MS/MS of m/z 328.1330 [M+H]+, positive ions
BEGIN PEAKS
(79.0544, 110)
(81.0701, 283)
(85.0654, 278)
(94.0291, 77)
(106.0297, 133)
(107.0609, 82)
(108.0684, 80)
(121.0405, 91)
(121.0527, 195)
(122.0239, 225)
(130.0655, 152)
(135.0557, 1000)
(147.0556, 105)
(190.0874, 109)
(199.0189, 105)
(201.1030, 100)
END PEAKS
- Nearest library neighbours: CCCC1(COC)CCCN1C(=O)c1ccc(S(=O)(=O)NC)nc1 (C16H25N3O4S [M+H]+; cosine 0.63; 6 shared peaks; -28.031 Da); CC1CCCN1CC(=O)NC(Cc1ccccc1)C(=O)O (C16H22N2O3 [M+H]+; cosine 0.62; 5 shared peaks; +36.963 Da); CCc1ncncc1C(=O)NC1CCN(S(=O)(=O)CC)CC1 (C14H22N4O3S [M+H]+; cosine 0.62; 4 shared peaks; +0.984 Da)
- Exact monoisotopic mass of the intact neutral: 327.1253
- So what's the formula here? C14H21N3O4S
- Assign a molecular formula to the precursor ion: C14H22N3O4S+
- What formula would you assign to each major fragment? 199.0189 C7H7N2O3S+; 190.0874 C11H12NO2+; 147.0556 C8H7N2O+; 121.0527 C7H7NO+; 106.0297 C6H4NO+; 85.0654 C5H9O+; 81.0701 C6H9+; 79.0544 C6H7+
- Structure, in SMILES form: CNS(=O)(=O)c1ccc(C(=O)NC(C)C(OC)C2CC2)cn1
- Instrument: Bruker timsTOF Pro 2
- Energy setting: 40 eV
- Collision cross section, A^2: 184.8
